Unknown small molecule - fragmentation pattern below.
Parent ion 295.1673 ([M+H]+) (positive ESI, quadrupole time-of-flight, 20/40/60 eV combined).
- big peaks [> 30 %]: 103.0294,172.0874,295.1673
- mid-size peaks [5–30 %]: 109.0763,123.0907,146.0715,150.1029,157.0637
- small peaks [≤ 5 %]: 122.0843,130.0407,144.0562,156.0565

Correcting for [M+H]+, the parent compound comes out at 295.1673 - 1.0073 = 294.1600 Da.
10 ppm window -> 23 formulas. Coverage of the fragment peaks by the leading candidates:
C13H19FN6O -1.4 ppm, 93%
C15H22F4O -2.2 ppm, 50%
C16H18N6 +2.5 ppm, 95%
C8H22N8O2S +4.7 ppm, 50%
C13H22N6S -9.0 ppm, 93%
We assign C16H18N6, which fits the MS/MS peaks best (+2.5 ppm; RDBE = 11).
Explained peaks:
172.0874 C10H10N3+, loss of C6H9N3
157.0637 C9H7N3+, loss of C7H12N3
156.0565 C9H6N3+, loss of C7H13N3
150.1029 C8H12N3+, loss of C8H7N3
146.0715 C8H8N3+, loss of C8H11N3
144.0562 C8H6N3+, loss of C8H13N3
122.0843 C7H10N2+, loss of C9H9N4
109.0763 C6H9N2+, loss of C10H10N4
103.0294 C6H3N2+, loss of C10H16N4
The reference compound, Cc1cc(N2CCN(c3cc(C#N)ccn3)CC2)nc(C)n1, has the formula C16H18N6.
